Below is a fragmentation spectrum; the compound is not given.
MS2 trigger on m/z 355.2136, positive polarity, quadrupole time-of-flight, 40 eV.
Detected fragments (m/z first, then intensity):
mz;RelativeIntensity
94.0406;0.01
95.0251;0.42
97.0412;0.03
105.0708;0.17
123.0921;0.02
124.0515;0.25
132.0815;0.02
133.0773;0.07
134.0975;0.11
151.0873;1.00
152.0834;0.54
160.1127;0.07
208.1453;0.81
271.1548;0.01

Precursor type [M+H]+; M(neutral) = 355.2136 - 1.0073 = 354.2063 Da.
Mass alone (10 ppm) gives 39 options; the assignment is C20H26N4O2, error +2.1 ppm, RDBE 10.
Taking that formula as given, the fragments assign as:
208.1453 C11H18N3O+, loss of C9H9NO
152.0834 C7H10N3O+, loss of C13H17NO
151.0873 C8H11N2O+, loss of C12H16N2O
134.0975 C9H12N+, loss of C11H15N3O2
124.0515 C5H6N3O+, loss of C15H21NO
105.0708 C8H9+, loss of C12H18N4O2
95.0251 C4H3N2O+, loss of C16H24N2O
So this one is 3-benzyl-4-[1-(2-methylpropyl)-1H-pyrazole-5-carbonyl]-1,4-diazepan-2-one, C20H26N4O2, with SMILES CC(C)Cn1nccc1C(=O)N1CCCNC(=O)C1Cc1ccccc1.
